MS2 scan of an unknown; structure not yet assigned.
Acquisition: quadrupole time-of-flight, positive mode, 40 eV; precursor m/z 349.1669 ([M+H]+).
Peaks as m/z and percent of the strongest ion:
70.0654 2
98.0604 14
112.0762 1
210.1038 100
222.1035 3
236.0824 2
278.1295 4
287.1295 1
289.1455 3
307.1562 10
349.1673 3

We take [M+H]+, so the intact neutral weighs 349.1669 - 1.0073 = 348.1596 Da.
Taking C20H20N4O2 from the 60 candidates at 10 ppm (+2.9 ppm error, RDBE 13).
Going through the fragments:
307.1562 C18H19N4O+, loss of ketene (C2H2O)
278.1295 C17H16N3O+, loss of C3H5NO
210.1038 C13H12N3+, loss of C7H9NO2
98.0604 C5H8NO+, loss of C15H13N3O
Substructures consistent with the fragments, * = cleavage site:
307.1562 *N1CCC(C(=O)Nc2cccc(-c3nc4ccccc4[nH]3)c2)C1
210.1038 *Nc1cccc(-c2nc3ccccc3[nH]2)c1
So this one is 1-acetyl-N-[3-(1H-1,3-benzodiazol-2-yl)phenyl]pyrrolidine-3-carboxamide, C20H20N4O2, with SMILES CC(=O)N1CCC(C(=O)Nc2cccc(-c3nc4ccccc4[nH]3)c2)C1.
